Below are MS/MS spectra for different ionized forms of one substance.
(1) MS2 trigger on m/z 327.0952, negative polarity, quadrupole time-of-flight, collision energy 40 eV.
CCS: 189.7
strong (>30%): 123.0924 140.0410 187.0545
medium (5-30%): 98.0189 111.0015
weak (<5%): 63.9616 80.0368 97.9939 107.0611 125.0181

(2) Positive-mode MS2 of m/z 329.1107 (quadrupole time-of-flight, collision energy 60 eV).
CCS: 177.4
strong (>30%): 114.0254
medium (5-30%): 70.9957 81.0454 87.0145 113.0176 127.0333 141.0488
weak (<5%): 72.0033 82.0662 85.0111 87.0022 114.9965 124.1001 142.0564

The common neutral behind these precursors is 328.1025 from 327.0952 as [M-H]-, 328.1034 from 329.1107 as [M+H]+.
formula: C13H20N4O2S2
fragments: from the [M+H]+ precursor, 141.0488 C6H9N2S+; 127.0333 C5H7N2S+; 114.0254 C4H6N2S+; 113.0176 C4H5N2S+; 81.0454 C4H5N2+
smiles: CCCc1csc(NS(=O)(=O)c2cn(CC(C)C)cn2)n1
